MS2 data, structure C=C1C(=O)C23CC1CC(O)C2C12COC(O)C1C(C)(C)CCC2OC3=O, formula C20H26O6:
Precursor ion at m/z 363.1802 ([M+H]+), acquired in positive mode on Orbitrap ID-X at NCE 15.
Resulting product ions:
mz,intensity
121.101,16
123.116,8
177.127,8
181.049,8
271.169,8
281.154,68
299.164,100
309.149,8
317.176,11
327.159,68
345.169,63
363.180,86
